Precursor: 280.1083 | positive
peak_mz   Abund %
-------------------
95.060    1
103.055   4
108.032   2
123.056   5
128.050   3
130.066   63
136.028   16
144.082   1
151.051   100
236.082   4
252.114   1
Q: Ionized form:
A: [M+H]+
Q: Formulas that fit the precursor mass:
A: C8H15ClFN7O (-0.1 ppm), C7H15FN7O2P (+0.5 ppm), C16H13N3O2 (+0.9 ppm), C10H19Cl2N5 (-2.6 ppm), C14H12F3N3 (+9.6 ppm); 26 CHNOPSFCl formulas within 10 ppm
Q: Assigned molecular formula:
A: C16H13N3O2
Q: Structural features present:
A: amide, methoxy, benzene ring, pyridine
Q: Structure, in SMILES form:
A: COc1ccncc1NC(=O)c1nccc2ccccc12
Q: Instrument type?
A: Bruker timsTOF Pro 2
Q: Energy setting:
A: 40 eV
Q: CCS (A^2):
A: 164.7
